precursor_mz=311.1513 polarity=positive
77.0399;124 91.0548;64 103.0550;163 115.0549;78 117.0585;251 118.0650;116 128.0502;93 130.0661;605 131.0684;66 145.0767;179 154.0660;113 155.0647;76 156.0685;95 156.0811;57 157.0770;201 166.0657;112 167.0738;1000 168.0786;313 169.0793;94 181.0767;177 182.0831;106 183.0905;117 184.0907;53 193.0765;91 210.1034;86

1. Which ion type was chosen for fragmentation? [M+H]+
2. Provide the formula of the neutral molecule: C17H18N4O2
3. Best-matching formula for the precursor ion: C17H19N4O2+
4. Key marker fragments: 77.0399 = phenyl
5. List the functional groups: secondary amine, benzene ring, pyrazole
6. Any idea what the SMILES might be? c1ccc(-n2nccc2C2OCCC2NCc2cocn2)cc1
7. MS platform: Bruker timsTOF Pro 2
8. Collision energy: 60 eV
9. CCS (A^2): 168.6
